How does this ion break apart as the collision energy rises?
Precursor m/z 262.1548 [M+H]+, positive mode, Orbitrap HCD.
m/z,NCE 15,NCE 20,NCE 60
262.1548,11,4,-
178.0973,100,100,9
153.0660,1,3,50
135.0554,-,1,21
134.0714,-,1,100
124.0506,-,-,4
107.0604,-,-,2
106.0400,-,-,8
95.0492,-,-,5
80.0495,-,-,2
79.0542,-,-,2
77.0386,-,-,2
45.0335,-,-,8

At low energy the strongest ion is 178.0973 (C9H12N3O+), but at high energy 134.0714 (C7H8N3+) outgrows it.
- What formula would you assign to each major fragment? 178.0973 C9H12N3O+; 135.0554 C7H7N2O+; 134.0714 C7H8N3+
- Chemical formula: C14H19N3O2
- Tentative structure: O=C(c1n[nH]c2c1CCC2)N1CCOCC1C1CC1
